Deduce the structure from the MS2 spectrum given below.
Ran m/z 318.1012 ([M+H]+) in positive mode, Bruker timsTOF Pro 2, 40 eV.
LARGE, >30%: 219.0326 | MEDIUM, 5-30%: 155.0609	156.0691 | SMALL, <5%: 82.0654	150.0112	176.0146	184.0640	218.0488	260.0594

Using [M+H]+, the arithmetic 318.1012 - 1.0073 gives 317.0939 Da for M.
Against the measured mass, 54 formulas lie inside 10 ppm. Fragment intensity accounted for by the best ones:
C16H16ClN3O2 +2.6 ppm, 99%
C14H12FN5O3 +4.7 ppm, 100%
C12H14F3N5S +5.4 ppm, 100%
C9H13ClFN9O +7.4 ppm, 100%
Coverage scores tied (C16H16ClN3O2, C14H12FN5O3); formula set to C16H16ClN3O2 (+2.6 ppm, RDBE 10).
Observed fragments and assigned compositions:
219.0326 C11H8ClN2O+, loss of C5H9NO
218.0488 C11H9ClN3+, loss of C5H8O2
156.0691 C10H8N2+, loss of C6H9ClNO2
155.0609 C10H7N2+, loss of C6H10ClNO2
Rough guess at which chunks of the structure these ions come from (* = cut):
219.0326 *C(=O)c1cc(C)n(-c2cccc(Cl)c2)n1
156.0691 *c1cccc(-n2nc(*)cc2C)c1
155.0609 *c1cccc(-n2nc(*)cc2C)c1
Structure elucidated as c1(-n2nc(C(=O)N3CCC34COC4)cc2C)cccc(Cl)c1; its formula is C16H16ClN3O2.
